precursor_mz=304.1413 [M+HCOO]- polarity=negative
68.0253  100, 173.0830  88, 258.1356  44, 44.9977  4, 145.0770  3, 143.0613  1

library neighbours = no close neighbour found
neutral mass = 259.1433
candidate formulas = C13H17N5O (-0.8 ppm), C13H25NS2 (+1.0 ppm), C8H17F4N5 (+4.2 ppm), C12H21NO5 (+4.3 ppm)
formula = C13H17N5O
smiles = CC(CN)C(=O)Nc1cccc(Cn2cncn2)c1
instrument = Orbitrap ID-X, MSn scans merged into one pseudo-MS2
collision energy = merged NCE 15/20/40/60
